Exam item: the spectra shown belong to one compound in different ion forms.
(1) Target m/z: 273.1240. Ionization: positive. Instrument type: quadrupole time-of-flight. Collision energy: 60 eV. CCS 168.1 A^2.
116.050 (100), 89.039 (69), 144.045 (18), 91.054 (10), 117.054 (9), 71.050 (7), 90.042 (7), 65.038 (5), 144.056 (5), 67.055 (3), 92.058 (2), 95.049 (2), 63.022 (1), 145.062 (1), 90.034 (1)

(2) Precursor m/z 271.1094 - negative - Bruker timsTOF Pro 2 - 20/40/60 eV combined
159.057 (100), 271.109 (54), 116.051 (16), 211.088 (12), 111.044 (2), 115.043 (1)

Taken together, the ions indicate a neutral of 272.1167 from 273.1240 as [M+H]+; 272.1167 from 271.1094 as [M-H]-.
1. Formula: C15H16N2O3
2. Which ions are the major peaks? from the [M+H]+ precursor, 144.045 C9H6NO+; 116.050 C8H6N+; 91.054 C7H7+; 89.039 C7H5+; 71.050 C4H7O+
3. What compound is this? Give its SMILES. N#CCc1ccc(C(=O)NC(CC(=O)O)C2CC2)cc1
